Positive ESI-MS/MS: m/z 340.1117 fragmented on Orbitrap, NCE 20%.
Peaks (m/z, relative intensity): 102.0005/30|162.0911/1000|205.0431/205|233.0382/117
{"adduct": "[M+H]+", "neutral_mass": "339.1041", "candidate_formulas": "C16H11F2N7 (+0.1 ppm), C18H17N3O2S (+0.8 ppm), C17H19ClFNO3 (+2.0 ppm), C15H15F6NO (-4.0 ppm); 38 CHNOPSFCl formulas within 5 ppm", "formula": "C18H17N3O2S", "smiles": "Cc1ccccc1NC(=O)CCSc1nnc(-c2ccccc2)o1", "name": "N-(2-methylphenyl)-3-[(5-phenyl-1,3,4-oxadiazol-2-yl)sulfanyl]propanamide"}
